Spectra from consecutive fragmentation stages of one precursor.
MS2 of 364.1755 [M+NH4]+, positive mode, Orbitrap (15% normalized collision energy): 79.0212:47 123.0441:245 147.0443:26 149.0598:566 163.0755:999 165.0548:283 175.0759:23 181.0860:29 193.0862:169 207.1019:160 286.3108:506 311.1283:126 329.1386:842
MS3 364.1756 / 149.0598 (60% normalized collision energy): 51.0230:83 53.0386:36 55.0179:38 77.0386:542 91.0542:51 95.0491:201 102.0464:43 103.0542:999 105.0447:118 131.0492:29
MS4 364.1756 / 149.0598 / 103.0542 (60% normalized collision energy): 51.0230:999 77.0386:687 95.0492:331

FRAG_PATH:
C19H26NO6+, minus C10H17NO4 gives C9H9O2+, minus CH2O2 gives C8H7+
1. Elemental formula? C19H22O6
2. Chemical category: Phenylpropanoids and polyketides > Diarylheptanoids > Linear diarylheptanoids
3. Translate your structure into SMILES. O=C(CCc1ccc(O)c(O)c1)CCC(O)Cc1ccc(O)c(O)c1
